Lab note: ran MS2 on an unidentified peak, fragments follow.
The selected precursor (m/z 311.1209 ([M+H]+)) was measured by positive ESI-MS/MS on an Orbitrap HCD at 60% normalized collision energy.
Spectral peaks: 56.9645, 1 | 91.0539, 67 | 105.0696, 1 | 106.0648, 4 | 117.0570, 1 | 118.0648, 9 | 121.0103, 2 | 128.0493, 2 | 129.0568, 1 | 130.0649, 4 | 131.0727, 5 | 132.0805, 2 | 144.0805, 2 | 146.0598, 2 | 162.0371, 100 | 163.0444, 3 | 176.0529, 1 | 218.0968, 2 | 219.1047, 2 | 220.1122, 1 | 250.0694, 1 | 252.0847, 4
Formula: C18H18N2OS
Smiles: Cn1cc(SCC(=O)NCc2ccccc2)c2ccccc21
